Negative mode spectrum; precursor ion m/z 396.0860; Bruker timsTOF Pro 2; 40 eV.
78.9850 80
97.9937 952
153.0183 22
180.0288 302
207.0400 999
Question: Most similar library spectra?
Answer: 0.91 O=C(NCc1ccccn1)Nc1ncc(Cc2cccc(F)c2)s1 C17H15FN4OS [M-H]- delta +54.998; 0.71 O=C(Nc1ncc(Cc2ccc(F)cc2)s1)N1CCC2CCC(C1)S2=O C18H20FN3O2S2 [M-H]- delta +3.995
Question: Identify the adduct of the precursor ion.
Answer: [M-H]-
Question: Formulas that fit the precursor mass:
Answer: C17H20FN3O3S2 (+0.7 ppm), C13H16F4N5O3P (+1.5 ppm), C12H15N9O5S (+4.0 ppm), C14H24ClN3O4S2 (+9.1 ppm); 176 CHNOPSFCl formulas within 10 ppm
Question: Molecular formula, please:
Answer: C17H20FN3O3S2
Question: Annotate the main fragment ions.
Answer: 207.0400 C10H8FN2S-; 78.9850 CH3O2S-
Question: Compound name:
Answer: (2R)-N-{5-[(4-fluorophenyl)methyl]-1,3-thiazol-2-yl}-2-(methanesulfonylmethyl)pyrrolidine-1-carboxamide
Question: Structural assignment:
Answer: CS(=O)(=O)CC1CCCN1C(=O)Nc1ncc(Cc2ccc(F)cc2)s1
